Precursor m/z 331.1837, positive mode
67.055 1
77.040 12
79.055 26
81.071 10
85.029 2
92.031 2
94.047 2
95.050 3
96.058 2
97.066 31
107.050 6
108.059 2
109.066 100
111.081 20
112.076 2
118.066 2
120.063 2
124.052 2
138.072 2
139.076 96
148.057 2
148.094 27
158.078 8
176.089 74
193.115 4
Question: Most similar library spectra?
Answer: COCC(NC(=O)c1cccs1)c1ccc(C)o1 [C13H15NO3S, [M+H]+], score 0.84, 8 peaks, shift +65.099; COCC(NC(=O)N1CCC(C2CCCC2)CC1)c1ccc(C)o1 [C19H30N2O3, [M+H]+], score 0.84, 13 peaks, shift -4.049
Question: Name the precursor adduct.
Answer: [M+H]+
Question: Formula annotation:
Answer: C16H24F2N2O3
Question: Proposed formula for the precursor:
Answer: C16H25F2N2O3+
Question: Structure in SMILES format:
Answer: C1CC(C(=O)NC(COC)c2ccc(C)o2)CCN1CC(F)F
Question: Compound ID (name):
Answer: 1-(2,2-difluoroethyl)-N-[2-methoxy-1-(5-methylfuran-2-yl)ethyl]piperidine-4-carboxamide
Question: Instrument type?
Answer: Bruker timsTOF Pro 2
Question: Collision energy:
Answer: 40 eV
Question: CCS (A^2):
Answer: 178.7
